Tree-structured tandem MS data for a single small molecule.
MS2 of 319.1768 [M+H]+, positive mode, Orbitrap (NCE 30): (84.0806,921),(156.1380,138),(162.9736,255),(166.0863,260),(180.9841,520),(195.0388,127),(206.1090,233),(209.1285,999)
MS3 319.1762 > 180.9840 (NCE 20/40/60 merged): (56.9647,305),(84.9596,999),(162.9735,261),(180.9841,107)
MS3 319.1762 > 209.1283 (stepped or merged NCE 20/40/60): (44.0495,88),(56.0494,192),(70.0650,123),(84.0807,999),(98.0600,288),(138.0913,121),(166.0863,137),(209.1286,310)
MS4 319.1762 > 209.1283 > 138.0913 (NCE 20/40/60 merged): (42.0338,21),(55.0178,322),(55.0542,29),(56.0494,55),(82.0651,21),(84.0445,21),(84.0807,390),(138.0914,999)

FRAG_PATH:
C16H23N4O3+ -(C5H6N2O)-> C11H17N2O2+ -(C3H5NO)-> C8H12NO+
1. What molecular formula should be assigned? C16H22N4O3
2. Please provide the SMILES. Cc1ccc(OC2CCCN(C(=O)C3CC(=O)N(C)C3)C2)nn1
